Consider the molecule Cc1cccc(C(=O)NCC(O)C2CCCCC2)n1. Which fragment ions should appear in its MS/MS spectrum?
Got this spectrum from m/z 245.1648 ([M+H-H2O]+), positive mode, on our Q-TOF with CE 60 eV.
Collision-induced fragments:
79.0539  0.04 / 83.0489  0.06 / 90.0333  0.03 / 92.0496  1.00 / 107.0740  0.03
Ion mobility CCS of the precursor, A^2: 158.5
